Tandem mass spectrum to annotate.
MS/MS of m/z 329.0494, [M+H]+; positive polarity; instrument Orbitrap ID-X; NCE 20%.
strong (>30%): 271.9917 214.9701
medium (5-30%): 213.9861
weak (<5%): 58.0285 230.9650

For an [M+H]+ ion, the uncharged species has mass 329.0494 - 1.0073 = 328.0421 Da.
The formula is C13H17BrN2O3 (-0.4 ppm, RDBE 6).
Fragment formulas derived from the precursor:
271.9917 C10H11BrNO3+, loss of C3H7N
214.9701 C8H8BrO2+, loss of C5H10N2O
213.9861 C8H9BrNO+, loss of C5H9NO2
Give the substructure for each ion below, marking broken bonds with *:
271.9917 *Cc1cc(Br)c(OCC(N)=O)c(OC)c1
213.9861 *NCc1cc(Br)c(*)c(OC)c1
Identified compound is 2-{2-bromo-4-[(cyclopropylamino)methyl]-6-methoxyphenoxy}acetamide; C13H17BrN2O3; COc1cc(CNC2CC2)cc(Br)c1OCC(N)=O
